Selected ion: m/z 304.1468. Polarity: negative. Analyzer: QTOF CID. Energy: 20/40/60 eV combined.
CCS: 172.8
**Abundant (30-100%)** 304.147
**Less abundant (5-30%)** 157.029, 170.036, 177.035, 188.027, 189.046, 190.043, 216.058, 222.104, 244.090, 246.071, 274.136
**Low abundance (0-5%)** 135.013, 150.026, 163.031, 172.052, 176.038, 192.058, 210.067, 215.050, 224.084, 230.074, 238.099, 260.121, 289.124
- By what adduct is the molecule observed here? [M-H]-
- Best-fit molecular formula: C16H20FN3O2
- Identify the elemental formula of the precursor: C16H19FN3O2-
- Write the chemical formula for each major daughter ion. 246.071 C12H9FN3O2-, 222.104 C14H12N3-, 216.058 C11H7FN3O-
- Structure, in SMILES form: CCCC1(Nc2ncnc3c(F)c(OC)ccc23)CCOC1
- Library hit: 8-fluoro-7-methoxy-N-(3-propyloxolan-3-yl)quinazolin-4-amine
